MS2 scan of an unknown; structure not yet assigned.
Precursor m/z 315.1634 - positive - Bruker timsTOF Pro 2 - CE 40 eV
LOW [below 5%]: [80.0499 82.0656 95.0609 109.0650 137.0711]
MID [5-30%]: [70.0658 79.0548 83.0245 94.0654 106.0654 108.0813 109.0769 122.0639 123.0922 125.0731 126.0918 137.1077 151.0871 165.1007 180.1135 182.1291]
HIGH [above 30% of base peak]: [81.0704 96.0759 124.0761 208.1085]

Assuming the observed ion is [M+H]+, M is 315.1634 - 1.0073 = 314.1561 Da.
Against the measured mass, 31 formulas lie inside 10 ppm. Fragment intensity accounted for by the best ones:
C15H24FN2O2P +0.6 ppm, 66%
C14H20F2N4O2 +2.2 ppm, 90%
C14H23FN4OS -4.9 ppm, 66%
C13H22N4O5 -9.2 ppm, 85%
Formula C14H20F2N4O2 matches the most product ion signal (+2.2 ppm, 6 rings plus double bonds).
Fragment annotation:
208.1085 C10H14N3O2+, loss of C4H7F2N
180.1135 C9H14N3O+, loss of C5H7F2NO
126.0918 C7H12NO+, loss of C7H9F2N3O
124.0761 C7H10NO+, loss of C7H11F2N3O
108.0813 C7H10N+, loss of C7H11F2N3O2
83.0245 C3H3N2O+, loss of C11H18F2N2O
81.0704 C6H9+, loss of C8H12F2N4O2
Conclusion: N-(3,3-difluorocyclobutyl)-3-[(3-methyl-1,2,4-oxadiazol-5-yl)methyl]piperidine-1-carboxamide, C14H20F2N4O2, N(C(=O)N1CCCC(Cc2nc(C)no2)C1)C1CC(F)(F)C1.
